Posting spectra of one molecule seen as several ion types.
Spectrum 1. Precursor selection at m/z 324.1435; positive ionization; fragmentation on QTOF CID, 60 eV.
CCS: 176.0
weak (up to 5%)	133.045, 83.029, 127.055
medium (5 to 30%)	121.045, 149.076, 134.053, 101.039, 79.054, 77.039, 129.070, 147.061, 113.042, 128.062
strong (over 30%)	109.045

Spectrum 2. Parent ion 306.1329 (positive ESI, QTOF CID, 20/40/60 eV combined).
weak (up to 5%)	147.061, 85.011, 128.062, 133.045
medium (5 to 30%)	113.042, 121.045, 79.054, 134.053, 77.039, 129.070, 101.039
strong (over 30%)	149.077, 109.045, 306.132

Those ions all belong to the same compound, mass 323.1362 from 324.1435 as [M+H]+, 323.1362 from 306.1329 as [M+H-H2O]+.
{"formula": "C17H22FNO2S", "fragments": "from the [M+H]+ precursor, 149.076 C10H10F+, 134.053 C9H7F+, 121.045 C8H6F+, 109.045 C7H6F+, 101.039 C8H5+", "smiles": "O=C(NCC1(O)CCSCC1)C1(c2cccc(F)c2)CCC1", "name": "1-(3-fluorophenyl)-N-[(4-hydroxythian-4-yl)methyl]cyclobutane-1-carboxamide"}
